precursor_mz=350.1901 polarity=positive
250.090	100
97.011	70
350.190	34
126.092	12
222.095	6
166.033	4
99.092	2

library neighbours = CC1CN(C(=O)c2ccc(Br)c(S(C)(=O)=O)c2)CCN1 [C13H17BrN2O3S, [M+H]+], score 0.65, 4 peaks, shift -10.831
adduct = [M+H]+
neutral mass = 349.1824
candidate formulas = C18H27N3O2S (+1.2 ppm), C15H28FN3O3S (-2.1 ppm), C13H22F3N7O (-2.8 ppm), C9H26F2N7O3P (+7.3 ppm), C15H29Cl2N5 (+8.1 ppm); 39 CHNOPSFCl formulas within 10 ppm
formula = C18H27N3O2S
fragments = 250.090 C13H16NO2S+; 126.092 C7H12NO+; 97.011 C5H5S+
rdbe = 7
smiles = c1(CN2CCN(C)CC2)ccc(C(=O)N2CCOC3CCCC32)s1
name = rac-1-({5-[(4aR,7aS)-octahydrocyclopenta[b][1,4]oxazine-4-carbonyl]thiophen-2-yl}methyl)-4-methylpiperazine
instrument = Bruker timsTOF Pro 2
collision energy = stepped 20/40/60 eV
ccs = 193.5
